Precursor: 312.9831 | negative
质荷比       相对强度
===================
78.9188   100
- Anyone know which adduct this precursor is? [M-H]-
- Candidate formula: C11H11BrN2O4
- Fragment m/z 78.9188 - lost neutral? C11H10N2O4
- Identified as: 4-(5-bromopyridine-3-carbonyl)morpholine-2-carboxylic acid
- What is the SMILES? O=C(O)C1CN(C(=O)c2cncc(Br)c2)CCO1
- Instrument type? Bruker timsTOF Pro 2
- CE: 60 eV
- CCS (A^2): 159.1
